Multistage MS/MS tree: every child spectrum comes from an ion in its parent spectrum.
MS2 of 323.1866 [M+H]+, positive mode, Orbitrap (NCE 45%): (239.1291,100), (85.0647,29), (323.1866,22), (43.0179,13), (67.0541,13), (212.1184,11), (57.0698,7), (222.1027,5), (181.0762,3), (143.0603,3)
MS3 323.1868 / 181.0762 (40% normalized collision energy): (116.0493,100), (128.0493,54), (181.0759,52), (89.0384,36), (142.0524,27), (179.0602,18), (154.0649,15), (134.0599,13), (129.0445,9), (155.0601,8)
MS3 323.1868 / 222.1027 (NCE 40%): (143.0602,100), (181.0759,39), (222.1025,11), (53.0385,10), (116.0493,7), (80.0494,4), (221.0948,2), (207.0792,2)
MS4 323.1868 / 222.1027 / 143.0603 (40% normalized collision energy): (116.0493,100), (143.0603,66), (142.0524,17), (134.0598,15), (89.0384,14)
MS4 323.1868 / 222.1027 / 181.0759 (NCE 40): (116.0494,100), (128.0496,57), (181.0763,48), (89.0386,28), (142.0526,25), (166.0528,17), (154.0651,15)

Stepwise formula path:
C19H23N4O+, minus C5H11NO gives C14H12N3+, minus C2H3N gives C12H9N2+
FORMULA	C19H22N4O
SMILES	c1cccc(-c2cnn3c(NCC4CCCO4)c(C)c(C)nc23)c1
